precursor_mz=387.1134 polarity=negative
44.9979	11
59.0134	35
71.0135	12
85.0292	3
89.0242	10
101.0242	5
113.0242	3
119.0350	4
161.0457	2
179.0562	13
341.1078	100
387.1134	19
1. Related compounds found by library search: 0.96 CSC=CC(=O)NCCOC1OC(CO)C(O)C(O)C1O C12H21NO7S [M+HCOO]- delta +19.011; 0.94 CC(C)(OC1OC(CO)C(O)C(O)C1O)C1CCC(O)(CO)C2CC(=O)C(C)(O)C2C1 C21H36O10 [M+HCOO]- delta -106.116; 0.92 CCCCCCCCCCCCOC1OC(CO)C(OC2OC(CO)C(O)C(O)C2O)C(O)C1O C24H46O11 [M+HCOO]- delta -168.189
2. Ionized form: [M+HCOO]-
3. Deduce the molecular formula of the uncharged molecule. C12H22O11
4. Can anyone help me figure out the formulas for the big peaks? 341.1078 C12H21O11-; 179.0562 C6H11O6-; 59.0134 C2H3O2-
5. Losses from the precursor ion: CH2O2 (formic acid from the adduct) to 341.1078
6. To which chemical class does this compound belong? Organic oxygen compounds > Organooxygen compounds > Carbohydrates and carbohydrate conjugates
7. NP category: Carbohydrates / Saccharides / Disaccharides
8. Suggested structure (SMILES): OC1C(CO)OC(OC2OC(CO)C(O)C(O)C2O)C(O)C1O
9. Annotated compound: trehalose
10. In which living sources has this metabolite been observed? Caenorhabditis elegans, Streptomyces coelicolor, Streptomyces albidoflavus, Phellinus igniarius and 3 more
11. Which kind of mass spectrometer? Orbitrap ID-X
12. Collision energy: merged NCE 15/20/60
